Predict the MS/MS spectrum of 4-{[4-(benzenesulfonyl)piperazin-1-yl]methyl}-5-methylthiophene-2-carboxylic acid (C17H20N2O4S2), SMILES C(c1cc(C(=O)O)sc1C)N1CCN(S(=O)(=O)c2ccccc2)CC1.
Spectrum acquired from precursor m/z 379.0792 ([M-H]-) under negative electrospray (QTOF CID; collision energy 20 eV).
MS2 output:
s, >30%: m/z 109.0108, 141.0014, 335.0884
m, 5-30%: m/z 225.0699, 379.0791
w, <5%: m/z 64.9692, 259.0580
